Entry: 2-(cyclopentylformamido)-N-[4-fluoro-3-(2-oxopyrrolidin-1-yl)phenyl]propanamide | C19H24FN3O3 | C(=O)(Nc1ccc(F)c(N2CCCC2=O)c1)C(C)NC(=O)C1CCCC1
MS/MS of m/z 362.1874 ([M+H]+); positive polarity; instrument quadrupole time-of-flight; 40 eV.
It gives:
{69.0698, 18%} (C5H9+); {97.0647, 23%} (C6H9O+); {99.0682, 2%} (C5H9NO+); {110.0402, 3%} (C6H5FN+); {140.1056, 19%} (C8H14NO+); {141.1145, 2%} (C8H15NO+); {168.1013, 5%} (C9H14NO2+); {175.0867, 3%} (C10H11N2O+);
{177.0812, 4%} (C10H10FN2+); {195.0932, 100%} (C10H12FN2O+); {204.0980, 2%}
